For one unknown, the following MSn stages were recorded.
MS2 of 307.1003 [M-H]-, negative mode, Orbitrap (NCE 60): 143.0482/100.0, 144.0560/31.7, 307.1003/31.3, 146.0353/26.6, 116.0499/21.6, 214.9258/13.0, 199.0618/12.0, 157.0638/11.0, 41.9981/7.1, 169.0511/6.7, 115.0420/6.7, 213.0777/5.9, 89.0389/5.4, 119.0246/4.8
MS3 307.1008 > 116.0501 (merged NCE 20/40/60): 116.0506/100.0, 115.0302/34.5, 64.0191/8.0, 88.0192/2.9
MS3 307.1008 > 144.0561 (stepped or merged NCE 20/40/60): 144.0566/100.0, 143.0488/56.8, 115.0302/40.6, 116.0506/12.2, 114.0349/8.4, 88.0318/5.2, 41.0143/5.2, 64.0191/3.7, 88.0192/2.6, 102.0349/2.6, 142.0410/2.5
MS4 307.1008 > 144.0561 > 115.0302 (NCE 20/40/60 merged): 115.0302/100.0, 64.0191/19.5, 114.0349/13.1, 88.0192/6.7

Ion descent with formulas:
C14H13F2N4O2- -(C6H7F2N3O2)-> C8H6N-
C14H13F2N4O2- -(C6H7F2NO2)-> C8H6N3- -(CH3N)-> C7H3N2-
Q: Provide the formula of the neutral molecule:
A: C14H14F2N4O2
Q: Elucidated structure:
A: c1cc(C(=O)N2CCOC(C(F)F)C2)ccc1-c1ncn[nH]1
